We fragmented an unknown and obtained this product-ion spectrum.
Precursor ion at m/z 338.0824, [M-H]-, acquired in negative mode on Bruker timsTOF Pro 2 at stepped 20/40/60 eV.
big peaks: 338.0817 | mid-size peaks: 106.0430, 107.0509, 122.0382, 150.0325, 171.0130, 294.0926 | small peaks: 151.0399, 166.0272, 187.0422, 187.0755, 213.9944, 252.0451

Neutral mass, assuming [M-H]-: 338.0824 + 1.0073 = 339.0897 Da.
Mass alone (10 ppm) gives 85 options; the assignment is C14H17N3O5S, error +2.3 ppm, RDBE 8.
Interpreting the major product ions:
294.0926 C13H16N3O3S-, loss of carbon dioxide (CO2)
252.0451 C10H10N3O3S-, loss of C4H6O2
171.0130 C7H7O3S-, loss of C7H9N3O2
107.0509 C7H7O-, loss of C7H9N3O4S
The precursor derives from 2-hydroxy-5-methyl-3-{[1-(propan-2-yl)-1H-pyrazol-3-yl]sulfamoyl}benzoic acid (C14H17N3O5S), SMILES Cc1cc(C(=O)O)c(O)c(S(=O)(=O)Nc2ccn(C(C)C)n2)c1.
